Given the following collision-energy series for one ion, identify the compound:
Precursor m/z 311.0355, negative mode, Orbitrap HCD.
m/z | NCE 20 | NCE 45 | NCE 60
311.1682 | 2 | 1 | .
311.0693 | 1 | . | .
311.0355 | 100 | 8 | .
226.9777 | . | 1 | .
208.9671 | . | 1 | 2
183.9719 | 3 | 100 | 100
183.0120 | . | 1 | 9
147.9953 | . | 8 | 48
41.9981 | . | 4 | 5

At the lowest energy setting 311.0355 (C14H13Cl2N2O2-) is the base peak; at the highest, 183.9719 (C8H4Cl2N-) is.
Q: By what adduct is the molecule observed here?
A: [M-H]-
Q: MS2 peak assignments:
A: 183.9719 C8H4Cl2N-, 147.9953 C8H3ClN-
Q: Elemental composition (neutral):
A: C14H14Cl2N2O2
Q: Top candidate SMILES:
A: CC1(NC(=O)c2cc3c(Cl)c(Cl)ccc3[nH]2)CCOC1
